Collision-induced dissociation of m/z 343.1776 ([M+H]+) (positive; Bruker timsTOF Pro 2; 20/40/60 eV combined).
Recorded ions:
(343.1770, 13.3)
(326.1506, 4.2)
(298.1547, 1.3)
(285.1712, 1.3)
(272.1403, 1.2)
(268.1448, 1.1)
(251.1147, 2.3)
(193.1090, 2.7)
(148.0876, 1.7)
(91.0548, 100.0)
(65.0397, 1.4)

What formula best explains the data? C18H22N4O3. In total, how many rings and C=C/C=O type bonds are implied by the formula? 10. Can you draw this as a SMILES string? Cn1cc(C2CN(C(=O)COCc3ccccc3)CC2C(N)=O)cn1. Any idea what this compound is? (3R,4S)-1-[2-(benzyloxy)acetyl]-4-(1-methyl-1H-pyrazol-4-yl)pyrrolidine-3-carboxamide.
